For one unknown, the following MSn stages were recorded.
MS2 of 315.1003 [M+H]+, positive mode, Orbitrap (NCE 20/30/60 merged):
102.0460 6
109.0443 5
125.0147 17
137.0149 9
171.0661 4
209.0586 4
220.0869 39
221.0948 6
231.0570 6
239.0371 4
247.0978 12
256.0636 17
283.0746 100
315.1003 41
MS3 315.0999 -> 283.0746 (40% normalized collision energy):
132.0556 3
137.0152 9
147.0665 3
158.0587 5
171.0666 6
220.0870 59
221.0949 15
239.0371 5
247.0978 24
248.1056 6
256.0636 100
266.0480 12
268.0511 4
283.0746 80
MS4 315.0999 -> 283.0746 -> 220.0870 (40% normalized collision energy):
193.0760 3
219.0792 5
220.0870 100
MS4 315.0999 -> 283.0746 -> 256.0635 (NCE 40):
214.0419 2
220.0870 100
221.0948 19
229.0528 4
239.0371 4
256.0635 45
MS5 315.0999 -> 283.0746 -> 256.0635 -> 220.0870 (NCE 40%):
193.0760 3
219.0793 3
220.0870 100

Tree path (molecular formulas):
C16H16ClN4O+ -(CH4O)-> C15H12ClN4+ -(CHN)-> C14H11ClN3+ -(ClH)-> C14H10N3+
{"formula": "C16H15ClN4O", "smiles": "C(CNc1ncnc2ncccc12)(OC)c1ccccc1Cl"}
